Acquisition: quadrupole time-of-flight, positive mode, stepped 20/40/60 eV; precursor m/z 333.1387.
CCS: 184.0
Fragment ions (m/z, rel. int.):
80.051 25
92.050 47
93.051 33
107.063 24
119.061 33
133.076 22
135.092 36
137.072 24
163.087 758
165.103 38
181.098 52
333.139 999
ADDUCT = [M+H]+
FORMULA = C16H20N4O2S
SMILES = CCCc1csc(NC(=O)c2cc(N3CCOCC3)ccn2)n1
